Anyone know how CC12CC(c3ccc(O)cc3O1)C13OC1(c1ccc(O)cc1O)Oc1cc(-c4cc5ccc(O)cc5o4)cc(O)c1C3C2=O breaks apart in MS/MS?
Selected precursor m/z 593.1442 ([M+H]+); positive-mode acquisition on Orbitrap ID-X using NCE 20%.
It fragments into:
dominant [over 30%]: [161.0596 [C10H9O2+]]
intermediate [5 to 30%]: [137.0232 [C7H5O3+]; 399.0864 [C24H15O6+]; 457.0912 [C26H17O8+]; 483.1066 [C28H19O8+]; 593.1431 [C34H25O10+]]
minor [up to 5%]: [351.0855 [C20H15O6+]; 455.1121 [C27H19O7+]; 465.0962 [C28H17O7+]]
